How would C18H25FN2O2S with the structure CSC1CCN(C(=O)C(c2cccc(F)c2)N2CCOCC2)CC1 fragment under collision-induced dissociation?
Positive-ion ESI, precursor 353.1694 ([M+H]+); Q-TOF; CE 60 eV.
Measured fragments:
- INTENSE [above 30% of base peak]: 194.0984, 123.0611, 109.0454, 103.0548
- MODERATE [5-30%]: 135.0493, 150.0723, 190.1039, 77.0389
